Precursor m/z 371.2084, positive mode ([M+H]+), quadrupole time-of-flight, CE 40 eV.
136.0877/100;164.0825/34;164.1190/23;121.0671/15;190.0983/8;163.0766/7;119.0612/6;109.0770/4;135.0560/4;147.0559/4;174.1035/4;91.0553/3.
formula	C20H26N4O3
precursor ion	C20H27N4O3+
smiles	CN(C)C(=O)C1c2cnn(C)c2CCN1C(=O)CCOc1ccc(C)cc1
